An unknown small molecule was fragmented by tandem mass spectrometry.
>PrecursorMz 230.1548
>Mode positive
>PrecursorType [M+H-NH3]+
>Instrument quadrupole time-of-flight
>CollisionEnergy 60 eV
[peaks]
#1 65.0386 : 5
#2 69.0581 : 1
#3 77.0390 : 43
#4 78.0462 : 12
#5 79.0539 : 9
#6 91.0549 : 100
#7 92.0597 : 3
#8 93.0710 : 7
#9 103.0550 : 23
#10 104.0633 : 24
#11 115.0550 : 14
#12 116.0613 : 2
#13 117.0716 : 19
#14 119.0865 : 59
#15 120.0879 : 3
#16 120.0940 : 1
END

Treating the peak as [M+H-NH3]+ leaves a neutral of 230.1548 + 16.0193 = 246.1741 Da.
Mass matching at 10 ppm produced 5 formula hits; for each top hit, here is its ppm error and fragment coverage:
C12H23FN2O2 -1.2 ppm, 14%
C15H22N2O +3.5 ppm, 95%
C8H19FN8 +9.8 ppm, 91%
The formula C15H22N2O best accounts for the observed fragments, at +3.5 ppm and RDBE 6.
Diagnostic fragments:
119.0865 C9H11+, loss of C6H9NO
117.0716 C9H9+, loss of C6H11NO
115.0550 C9H7+, loss of C6H13NO
104.0633 C8H8+, loss of C7H12NO
103.0550 C8H7+, loss of C7H13NO
91.0549 C7H7+, loss of C8H13NO; benzyl/tropylium
77.0390 C6H5+, loss of C9H15NO; phenyl
Result: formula C15H22N2O, SMILES c1(CC(=O)NCC(N)C2CC2)cc(C)ccc1C
